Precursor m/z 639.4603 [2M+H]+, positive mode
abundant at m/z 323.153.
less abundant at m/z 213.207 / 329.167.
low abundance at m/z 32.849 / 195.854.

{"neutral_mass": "319.2260", "formula": "C18H29N3O2", "instrument": "Bruker timsTOF Pro 2", "collision_energy": "40 eV", "ccs": "243.6"}
